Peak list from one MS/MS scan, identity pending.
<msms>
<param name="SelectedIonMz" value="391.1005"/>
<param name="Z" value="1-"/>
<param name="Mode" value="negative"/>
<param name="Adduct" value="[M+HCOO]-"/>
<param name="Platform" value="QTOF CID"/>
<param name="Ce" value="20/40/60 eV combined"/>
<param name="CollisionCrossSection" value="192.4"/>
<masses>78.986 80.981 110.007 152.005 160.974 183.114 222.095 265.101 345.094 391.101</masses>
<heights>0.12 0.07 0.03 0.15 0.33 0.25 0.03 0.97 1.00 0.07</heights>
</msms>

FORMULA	C14H22N2O4S2
SMILES	COCC1(CNC(=O)NCc2ccc(S(C)(=O)=O)s2)CCC1
